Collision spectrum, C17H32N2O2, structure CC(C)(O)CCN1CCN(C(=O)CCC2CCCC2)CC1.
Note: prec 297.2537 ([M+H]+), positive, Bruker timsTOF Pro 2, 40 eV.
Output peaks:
Tall, >30%: 99.0925. Medium, 5-30%: 70.0658	79.0547	107.0863	168.1392	194.1548	223.1813. Short, <5%: 81.0703	84.0688	97.1020	155.1555	173.1651	254.2119.
CCS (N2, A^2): 184.4
